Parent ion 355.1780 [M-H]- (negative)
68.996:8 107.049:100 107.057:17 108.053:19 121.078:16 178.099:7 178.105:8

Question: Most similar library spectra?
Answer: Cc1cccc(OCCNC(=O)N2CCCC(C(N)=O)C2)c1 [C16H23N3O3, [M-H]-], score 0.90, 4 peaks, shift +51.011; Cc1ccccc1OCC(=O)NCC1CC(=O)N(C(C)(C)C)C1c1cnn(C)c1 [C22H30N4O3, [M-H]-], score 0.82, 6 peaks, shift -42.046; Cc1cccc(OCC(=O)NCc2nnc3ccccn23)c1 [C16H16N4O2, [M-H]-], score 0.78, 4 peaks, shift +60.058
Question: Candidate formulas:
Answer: C19H24N4O3 (+1.2 ppm), C14H24F4N4O2 (+4.9 ppm), C16H34ClO4P (-8.6 ppm); 51 CHNOPSFCl formulas within 10 ppm
Question: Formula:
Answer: C19H24N4O3
Question: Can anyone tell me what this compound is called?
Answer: N-{[(2R,3S)-1-methyl-2-(1-methyl-1H-pyrazol-4-yl)-5-oxopyrrolidin-3-yl]methyl}-2-(4-methylphenoxy)acetamide
Question: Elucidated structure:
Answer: Cc1ccc(OCC(=O)NCC2CC(=O)N(C)C2c2cnn(C)c2)cc1
Question: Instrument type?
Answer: Bruker timsTOF Pro 2
Question: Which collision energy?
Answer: 40 eV
Question: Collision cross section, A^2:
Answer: 185.5
